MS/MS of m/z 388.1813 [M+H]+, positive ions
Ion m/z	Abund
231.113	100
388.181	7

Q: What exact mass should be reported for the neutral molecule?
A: 387.1729
Q: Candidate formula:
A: C19H25N5O2S
Q: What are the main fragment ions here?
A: 231.113 C13H15N2O2+
Q: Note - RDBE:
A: 10
Q: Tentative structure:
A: s1nc(CC(C)C)nc1NC(c1cc(OC)cc(OC)c1)c1nccn1C
Q: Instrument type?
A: Bruker timsTOF Pro 2
Q: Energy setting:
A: 20 eV
Q: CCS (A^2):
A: 194.7
